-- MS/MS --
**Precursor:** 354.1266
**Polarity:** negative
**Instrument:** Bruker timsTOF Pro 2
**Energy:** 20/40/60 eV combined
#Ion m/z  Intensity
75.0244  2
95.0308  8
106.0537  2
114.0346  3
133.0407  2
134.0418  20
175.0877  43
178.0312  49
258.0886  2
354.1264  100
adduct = [M-H]-
precursor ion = C19H17FN3O3-
formula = C19H18FN3O3
groups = amide, lactam, benzene ring, aryl fluoride
smiles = O=C(CNC(=O)c1cccc(F)c1)Nc1ccc(N2CCCC2=O)cc1
